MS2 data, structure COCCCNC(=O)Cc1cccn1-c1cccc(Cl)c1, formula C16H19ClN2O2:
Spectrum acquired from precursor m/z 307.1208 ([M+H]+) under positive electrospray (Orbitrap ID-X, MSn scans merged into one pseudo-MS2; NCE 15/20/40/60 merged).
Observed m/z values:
strong (>30%): 154.0652 [C11H8N+] 155.0730 [C11H9N+] 190.0419 [C11H9ClN+] 275.0946 [C15H16ClN2O+]
medium (5-30%): 90.0912 [C4H12NO+] 218.0369 [C12H9ClNO+] 307.1211 [C16H20ClN2O2+]
weak (<5%): 58.0651 [C3H8N+]
